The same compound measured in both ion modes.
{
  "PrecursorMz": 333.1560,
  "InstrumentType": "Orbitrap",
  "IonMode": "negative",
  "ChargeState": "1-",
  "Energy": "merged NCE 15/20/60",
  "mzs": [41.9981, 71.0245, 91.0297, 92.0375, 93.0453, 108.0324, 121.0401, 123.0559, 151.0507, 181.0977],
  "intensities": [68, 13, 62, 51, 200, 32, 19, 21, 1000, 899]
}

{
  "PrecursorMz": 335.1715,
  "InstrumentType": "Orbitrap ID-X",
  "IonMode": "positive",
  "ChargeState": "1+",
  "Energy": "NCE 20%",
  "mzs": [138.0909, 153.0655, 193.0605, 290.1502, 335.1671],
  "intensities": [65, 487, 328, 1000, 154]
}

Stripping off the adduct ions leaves 334.1633 from 333.1560 as [M-H]-, 334.1642 from 335.1715 as [M+H]+.
{"formula": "C16H22N4O4", "fragments": "from the [M-H]- precursor, 181.0977 C9H13N2O2-; 151.0507 C7H7N2O2-; 93.0453 C5H5N2-; 91.0297 C5H3N2-; 41.9981 CNO-", "smiles": "COC(=O)c1cccc(NC(=O)CNC2(C(N)=O)CCCCC2)n1"}
